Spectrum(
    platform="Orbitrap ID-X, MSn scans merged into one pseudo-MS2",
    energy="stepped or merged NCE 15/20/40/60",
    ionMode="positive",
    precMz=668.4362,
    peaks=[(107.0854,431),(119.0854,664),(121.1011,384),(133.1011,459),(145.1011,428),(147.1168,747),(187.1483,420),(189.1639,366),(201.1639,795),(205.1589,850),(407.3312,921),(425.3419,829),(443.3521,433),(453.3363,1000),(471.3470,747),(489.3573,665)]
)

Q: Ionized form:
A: [M+NH4]+
Q: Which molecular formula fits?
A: C36H58O10
Q: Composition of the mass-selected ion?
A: C36H62NO10+
Q: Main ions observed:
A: 453.3363 C30H45O3+; 407.3312 C29H43O+; 205.1589 C14H21O+
Q: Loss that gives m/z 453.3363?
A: C6H17NO7
Q: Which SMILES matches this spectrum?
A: CC1CCC2(C(=O)OC3OC(CO)C(O)C(O)C3O)CCC3(C)C(=CCC4C5(C)CC(O)C(O)C(C)(C)C5CCC43C)C2C1(C)O
Q: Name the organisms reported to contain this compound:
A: Rubus ellipticus, Rosa laevigata, Potentilla erecta, Combretum quadrangulare and 12 more
